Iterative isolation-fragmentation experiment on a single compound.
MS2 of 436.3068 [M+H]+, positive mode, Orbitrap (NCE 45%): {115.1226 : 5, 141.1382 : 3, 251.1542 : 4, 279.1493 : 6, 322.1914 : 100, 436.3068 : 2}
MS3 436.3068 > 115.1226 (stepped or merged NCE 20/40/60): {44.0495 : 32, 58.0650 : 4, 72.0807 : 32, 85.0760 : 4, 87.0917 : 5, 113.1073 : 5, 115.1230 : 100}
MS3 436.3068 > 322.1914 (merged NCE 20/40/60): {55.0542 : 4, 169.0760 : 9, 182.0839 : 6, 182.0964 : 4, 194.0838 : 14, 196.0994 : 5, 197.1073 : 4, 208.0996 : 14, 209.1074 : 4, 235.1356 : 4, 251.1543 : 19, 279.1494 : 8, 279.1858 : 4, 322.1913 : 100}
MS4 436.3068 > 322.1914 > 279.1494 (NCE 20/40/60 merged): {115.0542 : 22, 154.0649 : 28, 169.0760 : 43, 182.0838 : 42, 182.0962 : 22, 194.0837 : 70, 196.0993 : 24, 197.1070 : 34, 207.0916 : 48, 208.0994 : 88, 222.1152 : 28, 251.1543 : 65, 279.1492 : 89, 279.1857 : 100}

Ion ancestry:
C26H38N5O+ -(C20H23N3O)-> C6H15N2+
C26H38N5O+ -(C6H14N2)-> C20H24N3O+ -(C2H5N)-> C18H19N2O+
- Composition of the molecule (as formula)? C26H37N5O
- Structure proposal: C1CN(CC)CCN1CCNC(=O)c1cccc(-c2ccc(N3CCCCCC3)nc2)c1
- Compound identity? 3-[6-(AZEPAN-1-YL)PYRIDIN-3-YL]-N-[2-(4-ETHYLPIPERAZIN-1-YL)ETHYL]BENZAMIDE
